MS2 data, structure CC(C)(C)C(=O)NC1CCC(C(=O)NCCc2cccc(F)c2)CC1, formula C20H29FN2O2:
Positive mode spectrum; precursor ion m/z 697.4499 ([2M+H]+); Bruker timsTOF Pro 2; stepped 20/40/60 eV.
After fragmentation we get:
83.087	20	C6H11+
140.086	55	C8H11FN+
182.152	141	C11H20NO+
210.147	26	C12H20NO2+
248.144	294
349.228	999	C20H30FN2O2+
